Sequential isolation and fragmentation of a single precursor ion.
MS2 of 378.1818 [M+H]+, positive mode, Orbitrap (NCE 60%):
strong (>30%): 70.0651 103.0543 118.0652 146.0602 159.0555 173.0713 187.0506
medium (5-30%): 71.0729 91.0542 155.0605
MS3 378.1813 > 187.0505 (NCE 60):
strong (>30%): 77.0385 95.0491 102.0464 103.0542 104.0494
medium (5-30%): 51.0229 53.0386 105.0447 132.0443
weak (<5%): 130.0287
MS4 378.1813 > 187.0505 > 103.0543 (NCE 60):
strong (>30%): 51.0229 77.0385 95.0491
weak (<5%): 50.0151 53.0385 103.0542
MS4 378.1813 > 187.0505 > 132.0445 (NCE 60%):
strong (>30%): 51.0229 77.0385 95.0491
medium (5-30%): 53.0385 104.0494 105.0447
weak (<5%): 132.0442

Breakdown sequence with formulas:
C22H24N3O3+ -(C12H17NO)-> C10H7N2O2+ -(C2N2O2)-> C8H7+
C22H24N3O3+ -(C12H17NO)-> C10H7N2O2+ -(C2HNO)-> C8H6NO+
formula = C22H23N3O3
name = EiM08-38448
smiles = CC(C)Cn1nc(CC(=O)NCC(=O)c2ccccc2)c2ccccc2c1=O
